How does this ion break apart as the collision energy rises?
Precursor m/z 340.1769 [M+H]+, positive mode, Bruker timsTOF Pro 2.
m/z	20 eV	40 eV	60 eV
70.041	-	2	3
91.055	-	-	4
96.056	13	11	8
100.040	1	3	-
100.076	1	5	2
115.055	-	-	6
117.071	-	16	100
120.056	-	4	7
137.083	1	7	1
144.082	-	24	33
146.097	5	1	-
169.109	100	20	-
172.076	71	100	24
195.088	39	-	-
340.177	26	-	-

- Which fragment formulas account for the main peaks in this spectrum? 195.088 C8H11N4O2+; 172.076 C11H10NO+; 169.109 C7H13N4O+; 144.082 C10H10N+; 96.056 C4H6N3+
- What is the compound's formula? C18H21N5O2
- Elucidated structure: COC1CC(c2ncn[nH]2)N(C(=O)c2cc3c(C)cc(C)cc3[nH]2)C1
